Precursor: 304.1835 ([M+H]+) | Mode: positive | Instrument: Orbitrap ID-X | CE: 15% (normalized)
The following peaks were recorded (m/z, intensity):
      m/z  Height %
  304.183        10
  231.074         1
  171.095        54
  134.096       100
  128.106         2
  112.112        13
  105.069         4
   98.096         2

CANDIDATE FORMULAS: C9H21N9O3 (-1.7 ppm), C17H25N3S (-2.3 ppm), C11H24F3N3O3 (-2.5 ppm), C9H24ClF2N7 (+4.1 ppm); 9 CHNOPSFCl formulas within 5 ppm
FORMULA: C17H25N3S
FRAGMENTS: 171.095 C8H15N2S+, 134.096 C9H12N+, 112.112 C7H14N+, 105.069 C8H9+
SMILES: S=C1NCN(CCc2ccccc2)CN1C1CCCCC1
